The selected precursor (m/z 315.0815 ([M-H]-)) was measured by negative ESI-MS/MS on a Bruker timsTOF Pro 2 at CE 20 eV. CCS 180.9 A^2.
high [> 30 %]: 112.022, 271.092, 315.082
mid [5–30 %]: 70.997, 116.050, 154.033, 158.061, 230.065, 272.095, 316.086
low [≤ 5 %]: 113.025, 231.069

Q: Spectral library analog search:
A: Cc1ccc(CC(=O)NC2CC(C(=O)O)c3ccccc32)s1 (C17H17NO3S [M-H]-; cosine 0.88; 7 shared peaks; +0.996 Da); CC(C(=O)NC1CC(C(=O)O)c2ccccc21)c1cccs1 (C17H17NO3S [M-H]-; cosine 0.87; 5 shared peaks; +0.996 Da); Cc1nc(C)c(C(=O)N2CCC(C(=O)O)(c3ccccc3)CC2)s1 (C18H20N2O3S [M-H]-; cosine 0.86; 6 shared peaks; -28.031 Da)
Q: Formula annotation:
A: C16H16N2O3S
Q: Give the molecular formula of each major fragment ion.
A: 271.092 C15H15N2OS-, 154.033 C7H8NOS-, 112.022 C5H6NS-
Q: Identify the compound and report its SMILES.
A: Cc1nc(C)c(C(=O)N2CC(CC(=O)O)c3ccccc32)s1
